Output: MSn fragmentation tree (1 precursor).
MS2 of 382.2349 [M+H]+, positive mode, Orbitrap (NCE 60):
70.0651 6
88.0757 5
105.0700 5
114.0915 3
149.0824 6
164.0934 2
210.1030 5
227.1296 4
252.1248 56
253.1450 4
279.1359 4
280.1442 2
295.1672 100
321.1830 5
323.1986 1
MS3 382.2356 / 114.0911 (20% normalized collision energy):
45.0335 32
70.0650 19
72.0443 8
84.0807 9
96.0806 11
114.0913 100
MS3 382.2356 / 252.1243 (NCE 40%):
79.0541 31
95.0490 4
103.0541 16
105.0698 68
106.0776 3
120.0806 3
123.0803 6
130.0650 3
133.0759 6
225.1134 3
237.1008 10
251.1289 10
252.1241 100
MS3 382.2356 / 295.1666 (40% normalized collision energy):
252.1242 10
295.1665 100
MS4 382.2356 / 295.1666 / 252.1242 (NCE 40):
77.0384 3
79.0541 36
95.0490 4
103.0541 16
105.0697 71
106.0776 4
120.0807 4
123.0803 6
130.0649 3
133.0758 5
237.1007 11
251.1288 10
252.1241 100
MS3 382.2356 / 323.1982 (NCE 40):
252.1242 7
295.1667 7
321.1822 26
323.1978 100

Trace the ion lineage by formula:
C20H28N7O+, minus C14H16N6 gives C6H12NO+
C20H28N7O+, minus C6H14N2O gives C14H14N5+
C20H28N7O+, minus C4H9NO gives C16H19N6+, minus C2H5N gives C14H14N5+
C20H28N7O+, minus C2H5NO gives C18H23N6+
Neutral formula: C20H27N7O. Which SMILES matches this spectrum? Cc1ccc(Nc2nc(N3CCN(CCO)CC3)nc3c2cnn3C)cc1C.
